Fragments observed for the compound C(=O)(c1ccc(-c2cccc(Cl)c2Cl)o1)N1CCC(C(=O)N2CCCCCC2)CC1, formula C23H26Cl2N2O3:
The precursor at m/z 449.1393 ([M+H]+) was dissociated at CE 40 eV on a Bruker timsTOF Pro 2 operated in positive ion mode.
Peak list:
238.9667  1.00 = C11H5Cl2O2+ / 194.1546  0.53 = C12H20NO+ / 237.1604  0.49 = C13H21N2O2+ / 100.1122  0.40 = C6H14N+ / 126.0917  0.25 = C7H12NO+ / 322.0399  0.23 = C16H14Cl2NO2+ / 182.9768  0.06 = C9H5Cl2+ / 110.0604  0.05 = C6H8NO+ / 350.0353  0.04 = C17H14Cl2NO3+ / 98.0964  0.03 = C6H12N+ / 193.1701  0.03 = C12H21N2+ / 83.0853  0.02 = C6H11+
CCS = 203.3
